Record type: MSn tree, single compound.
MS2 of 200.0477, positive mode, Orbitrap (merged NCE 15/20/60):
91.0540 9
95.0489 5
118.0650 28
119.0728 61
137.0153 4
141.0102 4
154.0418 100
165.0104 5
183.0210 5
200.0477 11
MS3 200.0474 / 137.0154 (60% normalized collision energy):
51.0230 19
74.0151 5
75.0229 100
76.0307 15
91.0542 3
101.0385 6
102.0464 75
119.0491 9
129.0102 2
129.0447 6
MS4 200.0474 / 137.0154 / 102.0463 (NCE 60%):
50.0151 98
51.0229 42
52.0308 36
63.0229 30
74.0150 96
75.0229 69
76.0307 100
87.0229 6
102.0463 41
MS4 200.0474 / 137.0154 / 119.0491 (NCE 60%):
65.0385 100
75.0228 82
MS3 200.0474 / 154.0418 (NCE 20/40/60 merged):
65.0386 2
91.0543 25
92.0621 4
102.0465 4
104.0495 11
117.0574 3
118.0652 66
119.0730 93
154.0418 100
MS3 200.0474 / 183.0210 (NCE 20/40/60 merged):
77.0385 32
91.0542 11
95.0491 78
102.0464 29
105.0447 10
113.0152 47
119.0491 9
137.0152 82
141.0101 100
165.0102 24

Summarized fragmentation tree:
C9H11ClNO2+, minus CH5NO2 gives C8H6Cl+, minus Cl gives C8H6+
C9H11ClNO2+, minus CH2O2 gives C8H9ClN+
C9H11ClNO2+, minus H3N gives C9H8ClO2+
Which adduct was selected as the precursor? [M+H]+
What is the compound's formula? C9H10ClNO2
Compound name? Fenclonine
Output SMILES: NC(Cc1ccc(Cl)cc1)C(=O)O
